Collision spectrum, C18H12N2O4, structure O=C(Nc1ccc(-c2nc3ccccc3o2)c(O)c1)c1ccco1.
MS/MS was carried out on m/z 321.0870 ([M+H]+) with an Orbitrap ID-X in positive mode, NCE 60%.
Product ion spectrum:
321.0871:8 253.0610:34 228.0657:80 227.0817:8 226.0740:13 210.0551:8 200.0707:4 199.0628:4 197.0711:6 186.0550:13 182.0602:20 172.0759:4 158.0600:74 95.0127:100 94.0287:7 65.0385:7
